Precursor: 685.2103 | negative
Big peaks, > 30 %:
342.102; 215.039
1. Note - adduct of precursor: [2M-H]-
2. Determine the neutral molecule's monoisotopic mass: 343.1090
3. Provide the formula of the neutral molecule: C15H21NO6S
4. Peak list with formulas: 342.102 C15H20NO6S-; 215.039 C9H11O4S-
5. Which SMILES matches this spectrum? COc1cc(C)c(S(=O)(=O)N2CCCCC2C(=O)O)cc1OC
6. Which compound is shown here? 1-(4,5-dimethoxy-2-methylbenzenesulfonyl)piperidine-2-carboxylic acid
7. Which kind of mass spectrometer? Bruker timsTOF Pro 2
8. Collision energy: 40 eV
9. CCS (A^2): 244.5
